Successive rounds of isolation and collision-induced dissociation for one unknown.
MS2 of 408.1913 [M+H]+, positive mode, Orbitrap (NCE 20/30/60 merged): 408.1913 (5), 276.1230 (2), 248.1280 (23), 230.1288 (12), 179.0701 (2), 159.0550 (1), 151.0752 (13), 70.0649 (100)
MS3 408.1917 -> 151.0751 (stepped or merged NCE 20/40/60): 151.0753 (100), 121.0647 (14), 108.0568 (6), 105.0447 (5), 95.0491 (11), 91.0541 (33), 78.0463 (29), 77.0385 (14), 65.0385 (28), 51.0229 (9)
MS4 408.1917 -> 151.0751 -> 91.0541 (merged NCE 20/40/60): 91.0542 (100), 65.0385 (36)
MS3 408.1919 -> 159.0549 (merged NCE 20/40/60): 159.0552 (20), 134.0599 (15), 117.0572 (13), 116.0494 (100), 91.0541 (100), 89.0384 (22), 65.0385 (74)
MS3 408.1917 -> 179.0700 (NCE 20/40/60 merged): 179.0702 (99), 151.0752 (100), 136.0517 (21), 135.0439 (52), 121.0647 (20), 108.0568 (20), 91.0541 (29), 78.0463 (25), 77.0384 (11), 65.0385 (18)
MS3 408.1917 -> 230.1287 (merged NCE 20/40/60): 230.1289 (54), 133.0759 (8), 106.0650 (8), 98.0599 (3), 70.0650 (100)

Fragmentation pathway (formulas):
C23H26N3O4+ -(C14H15N3O2)-> C9H11O2+ -(C2H4O2)-> C7H7+
C23H26N3O4+ -(C14H19NO3)-> C9H7N2O+
C23H26N3O4+ -(C13H15N3O)-> C10H11O3+
C23H26N3O4+ -(C10H10O3)-> C13H16N3O+
1. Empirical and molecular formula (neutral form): C23H25N3O4
2. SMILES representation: COc1cc(CC(=O)N2CCCC2c2nc(-c3ccc(C)cc3)no2)cc(OC)c1
3. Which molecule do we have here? 2-(3,5-DIMETHOXYPHENYL)-1-{2-[3-(4-METHYLPHENYL)-1,2,4-OXADIAZOL-5-YL]PYRROLIDIN-1-YL}ETHAN-1-ONE
